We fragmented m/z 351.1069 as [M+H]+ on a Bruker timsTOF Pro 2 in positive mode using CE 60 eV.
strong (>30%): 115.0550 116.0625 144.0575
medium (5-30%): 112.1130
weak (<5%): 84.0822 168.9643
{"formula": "C17H23BrN2O", "fragments": "144.0575 C10H8O+; 116.0625 C9H8+; 115.0550 C9H7+", "smiles": "C1CC(C(C)N)CN(C(=O)C2CC2c2ccc(Br)cc2)C1"}
